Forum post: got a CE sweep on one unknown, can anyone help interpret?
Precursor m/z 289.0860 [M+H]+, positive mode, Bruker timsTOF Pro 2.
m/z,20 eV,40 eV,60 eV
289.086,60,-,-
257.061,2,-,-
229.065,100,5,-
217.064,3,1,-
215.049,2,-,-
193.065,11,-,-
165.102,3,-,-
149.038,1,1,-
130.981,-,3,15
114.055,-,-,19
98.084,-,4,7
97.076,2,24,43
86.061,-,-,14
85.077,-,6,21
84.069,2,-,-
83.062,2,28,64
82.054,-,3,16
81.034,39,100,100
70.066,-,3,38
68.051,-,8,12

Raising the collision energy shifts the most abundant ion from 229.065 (C9H13N2O3S+) to 81.034 (C5H5O+).
Q: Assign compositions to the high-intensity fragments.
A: 229.065 C9H13N2O3S+; 193.065 C6H13N2O3S+; 130.981 C4H3O3S+; 114.055 C5H8NO2+; 97.076 C5H9N2+; 86.061 C4H8NO+; 85.077 C4H9N2+; 83.062 C4H7N2+
Q: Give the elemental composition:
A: C11H16N2O5S
Q: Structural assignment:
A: COCC(=O)N1CCN(S(=O)(=O)c2ccco2)CC1
